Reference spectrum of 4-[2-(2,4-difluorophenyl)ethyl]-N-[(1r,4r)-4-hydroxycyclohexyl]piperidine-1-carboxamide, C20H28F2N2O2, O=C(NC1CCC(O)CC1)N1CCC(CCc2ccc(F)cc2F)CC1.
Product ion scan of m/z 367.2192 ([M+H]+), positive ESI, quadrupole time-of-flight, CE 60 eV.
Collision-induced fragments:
81.071(31) = C6H9+
101.020(24)
127.036(1000) = C7H5F2+
133.046(25)
141.052(33) = C8H7F2+
153.052(87) = C9H7F2+
167.068(33) = C10H9F2+
226.141(110) = C13H18F2N+
